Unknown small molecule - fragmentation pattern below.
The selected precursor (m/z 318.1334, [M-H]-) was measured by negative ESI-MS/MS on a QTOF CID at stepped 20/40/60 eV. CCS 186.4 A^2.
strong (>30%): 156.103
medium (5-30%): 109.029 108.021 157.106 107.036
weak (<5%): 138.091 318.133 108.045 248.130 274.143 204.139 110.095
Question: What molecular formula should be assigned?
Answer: C17H21NO5
Question: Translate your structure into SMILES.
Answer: O=C(O)CCC1CCCCN1C(=O)C1COc2ccccc2O1
